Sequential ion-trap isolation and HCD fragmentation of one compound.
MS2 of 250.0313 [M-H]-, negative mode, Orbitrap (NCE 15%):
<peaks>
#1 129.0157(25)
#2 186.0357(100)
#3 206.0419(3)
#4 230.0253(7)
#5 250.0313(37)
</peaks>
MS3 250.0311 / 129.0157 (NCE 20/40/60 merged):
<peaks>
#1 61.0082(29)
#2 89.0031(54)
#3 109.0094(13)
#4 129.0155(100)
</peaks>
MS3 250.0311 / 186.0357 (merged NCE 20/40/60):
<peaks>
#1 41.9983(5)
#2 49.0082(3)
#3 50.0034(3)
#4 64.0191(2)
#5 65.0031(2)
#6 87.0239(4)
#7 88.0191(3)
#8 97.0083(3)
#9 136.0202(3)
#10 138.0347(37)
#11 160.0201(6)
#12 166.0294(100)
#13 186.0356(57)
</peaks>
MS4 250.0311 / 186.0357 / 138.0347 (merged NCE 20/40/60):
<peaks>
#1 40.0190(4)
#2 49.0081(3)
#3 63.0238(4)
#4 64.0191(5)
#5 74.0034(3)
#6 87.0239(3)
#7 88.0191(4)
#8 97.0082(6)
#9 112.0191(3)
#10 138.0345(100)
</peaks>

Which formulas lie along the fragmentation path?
C12H6F2NO3-, minus C6H3NO2 gives C6H3F2O-
C12H6F2NO3-, minus CHFO2 gives C11H5FNO-, minus CHFO gives C10H4N-
Formula: C12H7F2NO3
Smiles: c1cc(Oc2cc(C(=O)O)ccn2)c(F)cc1F
